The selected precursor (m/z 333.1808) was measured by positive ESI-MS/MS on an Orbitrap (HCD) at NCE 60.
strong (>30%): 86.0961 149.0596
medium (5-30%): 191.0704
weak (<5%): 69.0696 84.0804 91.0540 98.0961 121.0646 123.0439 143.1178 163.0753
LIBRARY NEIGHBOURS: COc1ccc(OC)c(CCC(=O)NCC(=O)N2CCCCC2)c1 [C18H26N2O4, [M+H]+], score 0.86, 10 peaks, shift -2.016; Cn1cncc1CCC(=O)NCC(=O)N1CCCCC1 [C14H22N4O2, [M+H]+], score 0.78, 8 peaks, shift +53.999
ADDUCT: [M+H]+
NEUTRAL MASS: 332.1736
CANDIDATE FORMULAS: C18H24N2O4 (-0.3 ppm), C13H27F3N2O2S (-3.0 ppm), C19H25FN2S (+3.8 ppm); 18 CHNOPSFCl formulas within 5 ppm
FORMULA: C18H24N2O4
PRECURSOR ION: C18H25N2O4+
DIAGNOSTIC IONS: 84.0804 = tetrahydropyridinium (piperidine type)
RDBE: 8
SMILES: O=C(CCc1ccc2c(c1)OCCO2)NCC(=O)N1CCCCC1
